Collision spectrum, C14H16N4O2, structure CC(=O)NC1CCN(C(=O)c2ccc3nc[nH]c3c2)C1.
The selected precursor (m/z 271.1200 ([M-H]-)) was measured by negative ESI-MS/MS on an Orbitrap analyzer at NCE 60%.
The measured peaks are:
TALL | 41.9981 [CNO-] / 58.0294 [C2H4NO-] / 116.0376 [C7H4N2-] / 117.0454 [C7H5N2-] / 125.0715 [C6H9N2O-] / 142.0406 [C8H4N3-] / 212.0824 [C12H10N3O-]
MEDIUM | 91.0296 [C5H3N2-] / 92.0375 [C5H4N2-] / 119.0245 [C6H3N2O-] / 127.0872 [C6H11N2O-] / 132.0325 / 144.0322 [C8H4N2O-] / 145.0404 [C8H5N2O-] / 156.0563 [C9H6N3-] / 160.0509 [C8H6N3O-] / 172.0511 [C9H6N3O-] / 183.0672 [C10H7N4-] / 229.1088 [C12H13N4O-] / 271.1198 [C14H15N4O2-]
